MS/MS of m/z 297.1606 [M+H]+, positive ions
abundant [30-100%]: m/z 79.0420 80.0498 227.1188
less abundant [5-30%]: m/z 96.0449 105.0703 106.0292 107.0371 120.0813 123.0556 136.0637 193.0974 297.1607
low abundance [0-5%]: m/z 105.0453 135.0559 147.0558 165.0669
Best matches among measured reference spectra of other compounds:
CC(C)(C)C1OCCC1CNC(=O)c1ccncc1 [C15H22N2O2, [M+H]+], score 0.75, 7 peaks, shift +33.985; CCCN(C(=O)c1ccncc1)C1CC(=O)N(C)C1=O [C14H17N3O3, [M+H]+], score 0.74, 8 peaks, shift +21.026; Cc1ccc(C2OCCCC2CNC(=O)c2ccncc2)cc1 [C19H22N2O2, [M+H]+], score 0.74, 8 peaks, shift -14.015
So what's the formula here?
C18H20N2O2
How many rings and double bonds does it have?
10
SMILES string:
O=C(c1ccncc1)N(CCc1ccccc1)C1CCOC1
Instrument:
Bruker timsTOF Pro 2
Which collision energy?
40 eV
CCS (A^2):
170.7
